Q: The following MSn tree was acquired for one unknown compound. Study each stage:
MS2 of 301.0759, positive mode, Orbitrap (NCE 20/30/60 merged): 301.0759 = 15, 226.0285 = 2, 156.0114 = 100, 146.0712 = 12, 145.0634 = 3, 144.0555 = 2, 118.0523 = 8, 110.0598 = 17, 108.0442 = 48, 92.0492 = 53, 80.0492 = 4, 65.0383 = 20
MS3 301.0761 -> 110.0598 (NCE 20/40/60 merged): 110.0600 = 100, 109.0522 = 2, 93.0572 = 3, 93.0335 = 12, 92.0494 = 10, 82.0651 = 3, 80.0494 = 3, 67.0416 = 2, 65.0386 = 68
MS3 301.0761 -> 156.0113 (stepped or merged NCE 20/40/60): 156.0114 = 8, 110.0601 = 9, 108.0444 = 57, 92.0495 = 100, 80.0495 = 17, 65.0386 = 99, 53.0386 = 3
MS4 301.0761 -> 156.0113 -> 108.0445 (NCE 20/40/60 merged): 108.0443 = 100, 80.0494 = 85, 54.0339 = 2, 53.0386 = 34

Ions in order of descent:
C14H13N4O2S+ -(C8H7N3)-> C6H6NO2S+ -(OS)-> C6H6NO+
{"adduct": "[M+H]+", "formula": "C14H12N4O2S", "smiles": "n1c(NS(=O)(=O)c2ccc(N)cc2)cnc2ccccc12", "name": "sulfaquinoxaline"}
